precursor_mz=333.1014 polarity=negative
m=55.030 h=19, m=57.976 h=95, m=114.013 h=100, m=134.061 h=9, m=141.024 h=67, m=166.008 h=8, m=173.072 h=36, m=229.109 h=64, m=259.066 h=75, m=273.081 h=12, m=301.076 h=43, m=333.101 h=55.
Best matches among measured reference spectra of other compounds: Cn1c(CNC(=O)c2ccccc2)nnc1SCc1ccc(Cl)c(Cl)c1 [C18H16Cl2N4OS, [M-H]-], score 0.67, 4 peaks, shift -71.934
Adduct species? [M-H]-
Formula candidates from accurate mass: C14H23Cl2F3O (+2.6 ppm), C13H23ClF3O2P (+3.1 ppm), C15H18N4O3S (-3.8 ppm), C11H20ClN6O2P (+3.9 ppm), C12H19ClF4N2O2 (+4.7 ppm); 37 CHNOPSFCl formulas within 5 ppm
Formula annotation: C15H18N4O3S
Can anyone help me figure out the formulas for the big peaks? 301.076 C14H13N4O2S-; 273.081 C13H13N4OS-; 259.066 C12H11N4OS-; 229.109 C12H13N4O-; 166.008 C6H4N3OS-; 141.024 C4H5N4S-; 134.061 C8H8NO-; 114.013 C3H4N3S-
Top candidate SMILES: c1(CNC(=O)c2cccc(C)c2)nnc(SCC(=O)OC)n1C
MS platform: Orbitrap ID-X, MSn scans merged into one pseudo-MS2
CE: merged NCE 20/30/40/60
